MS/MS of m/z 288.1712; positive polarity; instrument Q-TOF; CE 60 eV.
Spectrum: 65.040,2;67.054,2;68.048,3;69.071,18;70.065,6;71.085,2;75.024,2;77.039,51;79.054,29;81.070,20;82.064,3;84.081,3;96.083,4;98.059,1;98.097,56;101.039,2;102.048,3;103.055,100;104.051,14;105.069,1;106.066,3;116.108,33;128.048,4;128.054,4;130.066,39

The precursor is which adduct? [M+H]+. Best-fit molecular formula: C16H21N3O2. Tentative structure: N#Cc1cccc(CCNC(=O)N2CCC(CO)CC2)c1.
